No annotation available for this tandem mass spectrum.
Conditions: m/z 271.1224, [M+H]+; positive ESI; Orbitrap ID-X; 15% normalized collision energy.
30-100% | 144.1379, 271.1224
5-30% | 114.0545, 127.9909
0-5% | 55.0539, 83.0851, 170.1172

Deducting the [M+H]+ adduct from the precursor gives 271.1224 - 1.0073 = 270.1151 Da.
12 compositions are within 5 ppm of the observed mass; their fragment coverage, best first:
C11H18N4O2S +0.3 ppm, 100%
C9H20FN2O4P +2.4 ppm, 100%
C10H20ClFN2O3 +1.8 ppm, 81%
C8H19FN4O3S -3.9 ppm, 80%
Coverage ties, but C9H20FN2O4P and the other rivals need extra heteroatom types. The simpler C11H18N4O2S is right (+0.3 ppm; RDBE 5).
Which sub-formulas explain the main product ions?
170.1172 C9H16NO2+, loss of C2H3N3S
144.1379 C8H18NO+, loss of C3HN3OS
127.9909 C3H2N3OS+, loss of C8H17NO
114.0545 C5H8NO2+, loss of C6H11N3S
83.0851 C6H11+, loss of C5H8N4O2S
Substructure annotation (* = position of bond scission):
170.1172 *C(=O)N1CCOCC1CC(C)C
144.1379 *N1CCOCC1CC(C)C
127.9909 *C(=O)Nc1cnns1
114.0545 *C(=O)N1CCOCC1*
Identification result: 3-(2-methylpropyl)-N-(1,2,3-thiadiazol-5-yl)morpholine-4-carboxamide (C11H18N4O2S) with SMILES CC(C)CC1COCCN1C(=O)Nc1cnns1.
